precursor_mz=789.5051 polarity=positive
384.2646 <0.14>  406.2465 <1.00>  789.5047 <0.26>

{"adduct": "[2M+Na]+", "formula": "C23H33N3O2", "fragments": "406.2465 C23H33N3NaO2+", "instrument": "Bruker timsTOF Pro 2", "collision_energy": "20 eV", "ccs": "283.0"}
